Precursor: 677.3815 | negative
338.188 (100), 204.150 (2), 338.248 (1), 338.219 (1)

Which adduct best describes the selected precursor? [2M-H]-
Monoisotopic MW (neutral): 339.1947
Which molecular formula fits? C20H25N3O2
Proposed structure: CN1CCN(Cc2cccc(NCc3cccc(C(=O)O)c3)c2)CC1
Chemical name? 3-[({3-[(4-methylpiperazin-1-yl)methyl]phenyl}amino)methyl]benzoic acid
Instrument: Bruker timsTOF Pro 2
Which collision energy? 20/40/60 eV combined
CCS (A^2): 261.9
